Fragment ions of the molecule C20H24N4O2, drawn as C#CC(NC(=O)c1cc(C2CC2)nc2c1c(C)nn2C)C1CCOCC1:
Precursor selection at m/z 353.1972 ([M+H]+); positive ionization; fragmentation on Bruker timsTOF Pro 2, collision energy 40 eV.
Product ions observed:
(186.1032, 100) (187.1105, 84) (214.1030, 70) (231.1251, 44) (353.1985, 37) (213.1163, 25) (268.1331, 17) (241.1457, 13)
Ion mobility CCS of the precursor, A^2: 194.7
